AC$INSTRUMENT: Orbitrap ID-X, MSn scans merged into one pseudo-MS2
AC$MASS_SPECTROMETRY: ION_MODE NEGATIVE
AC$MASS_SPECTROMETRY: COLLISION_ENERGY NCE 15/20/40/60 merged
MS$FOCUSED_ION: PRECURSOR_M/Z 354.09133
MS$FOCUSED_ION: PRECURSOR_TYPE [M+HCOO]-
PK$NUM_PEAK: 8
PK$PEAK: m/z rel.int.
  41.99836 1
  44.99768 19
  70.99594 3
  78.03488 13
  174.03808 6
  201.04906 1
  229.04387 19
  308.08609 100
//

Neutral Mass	309.0936
Candidate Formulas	C17H15N3OS (-1.5 ppm), C9H17ClFN7S (-2.4 ppm), C12H18F2NO4P (-3.3 ppm); 22 CHNOPSFCl formulas within 5 ppm
Formula	C17H15N3OS
Groups	amide, benzene ring, pyridine, thiazole
Name	N-{[4-(4-METHYL-1,3-THIAZOL-2-YL)PHENYL]METHYL}PYRIDINE-3-CARBOXAMIDE
Smiles	Cc1csc(-c2ccc(CNC(=O)c3cccnc3)cc2)n1
